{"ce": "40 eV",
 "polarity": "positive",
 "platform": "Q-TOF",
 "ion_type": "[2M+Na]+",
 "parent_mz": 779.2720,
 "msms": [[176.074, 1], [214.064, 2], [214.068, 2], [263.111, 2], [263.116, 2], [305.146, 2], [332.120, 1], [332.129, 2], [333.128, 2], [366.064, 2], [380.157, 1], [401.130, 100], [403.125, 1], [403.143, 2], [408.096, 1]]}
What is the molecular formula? C22H22N2O2S
What's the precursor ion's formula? C44H44N4NaO4S2+
Candidate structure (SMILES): COc1cccc(CC(=O)NC2CCCc3nc(-c4ccccc4)sc32)c1
